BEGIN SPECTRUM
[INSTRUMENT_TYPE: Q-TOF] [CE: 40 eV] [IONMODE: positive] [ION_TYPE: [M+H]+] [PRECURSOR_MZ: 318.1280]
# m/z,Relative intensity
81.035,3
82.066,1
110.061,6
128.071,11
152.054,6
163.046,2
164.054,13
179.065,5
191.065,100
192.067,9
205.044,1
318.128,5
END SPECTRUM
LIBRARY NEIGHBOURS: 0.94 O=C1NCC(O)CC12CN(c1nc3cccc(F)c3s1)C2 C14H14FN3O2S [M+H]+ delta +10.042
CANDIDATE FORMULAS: C11H22F3N3S2 (0.0 ppm), C10H25Cl2N5S (-0.2 ppm), C13H17F6NO (-2.2 ppm), C16H19N3O2S (+2.9 ppm), C16H16FN3O3 (+9.9 ppm); 50 CHNOPSFCl formulas within 10 ppm
FORMULA: C16H19N3O2S
SMILES: C1N(c2nc3c(C)c(C)ccc3s2)CC12CC(O)CNC2=O
NAME: 2-(4,5-dimethyl-1,3-benzothiazol-2-yl)-8-hydroxy-2,6-diazaspiro[3.5]nonan-5-one
